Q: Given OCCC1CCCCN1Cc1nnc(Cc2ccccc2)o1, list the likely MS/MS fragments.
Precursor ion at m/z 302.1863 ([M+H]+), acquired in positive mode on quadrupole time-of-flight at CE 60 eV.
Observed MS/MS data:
67.054:2[C5H7+] 70.065:10[C4H8N+] 77.038:2[C6H5+] 93.033:2 98.097:100[C6H12N+] 108.021:6[C4H2N3O+] 136.015:4 138.128:5 151.039:7[C6H5N3O2+]
Collision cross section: 171.3
